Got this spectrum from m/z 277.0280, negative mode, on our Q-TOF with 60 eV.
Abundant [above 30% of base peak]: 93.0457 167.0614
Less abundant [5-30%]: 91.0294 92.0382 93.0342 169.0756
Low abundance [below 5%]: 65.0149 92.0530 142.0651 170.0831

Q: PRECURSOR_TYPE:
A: [M-H]-
Q: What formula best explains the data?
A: C12H10N2O4S
Q: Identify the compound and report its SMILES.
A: c1cc(C(=O)O)ccc1S(=O)(=O)Nc1ccncc1
Q: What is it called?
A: 4-[(pyridin-4-yl)sulfamoyl]benzoic acid
